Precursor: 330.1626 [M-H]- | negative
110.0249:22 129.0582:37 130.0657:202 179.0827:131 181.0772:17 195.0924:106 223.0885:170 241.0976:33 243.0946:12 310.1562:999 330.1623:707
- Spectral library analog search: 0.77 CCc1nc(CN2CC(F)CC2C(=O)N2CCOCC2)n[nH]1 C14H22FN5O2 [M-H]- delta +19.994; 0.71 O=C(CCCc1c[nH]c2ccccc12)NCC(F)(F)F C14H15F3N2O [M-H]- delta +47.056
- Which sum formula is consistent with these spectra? C18H22FN3O2
- Key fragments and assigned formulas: 310.1562 C18H20N3O2-, 179.0827 C9H11N2O2-, 130.0657 C9H8N-
- Identify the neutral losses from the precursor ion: FH (hydrogen fluoride) to 310.1562
- Note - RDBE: 9
- Functional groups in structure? amide; tertiary amine; benzene ring; indole; morpholine; pyrrolidine
- Annotation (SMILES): O=C(C1CC(F)CN1Cc1cccc2cc[nH]c12)N1CCOCC1
- Which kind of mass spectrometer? Bruker timsTOF Pro 2
- Collision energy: 20 eV
- Collision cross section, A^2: 172.3
